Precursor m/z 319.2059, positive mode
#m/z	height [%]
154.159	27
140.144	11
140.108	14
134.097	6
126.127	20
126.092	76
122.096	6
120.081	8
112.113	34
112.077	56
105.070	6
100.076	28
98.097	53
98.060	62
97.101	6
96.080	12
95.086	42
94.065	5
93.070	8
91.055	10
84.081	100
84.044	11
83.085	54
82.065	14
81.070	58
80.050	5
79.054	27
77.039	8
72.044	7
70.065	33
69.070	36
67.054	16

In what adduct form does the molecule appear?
[M+H]+
What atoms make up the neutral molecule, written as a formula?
C15H30N2O3S
Molecular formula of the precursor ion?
C15H31N2O3S+
Marker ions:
84.081 = tetrahydropyridinium (piperidine type)
What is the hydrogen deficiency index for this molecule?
2
Groups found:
sulfone, urea, piperidine
Structure, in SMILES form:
CC(C)CCC1CCCCN1C(=O)NC(C)CS(C)(=O)=O
Instrument:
Bruker timsTOF Pro 2
CE:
60 eV
CCS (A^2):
176.1
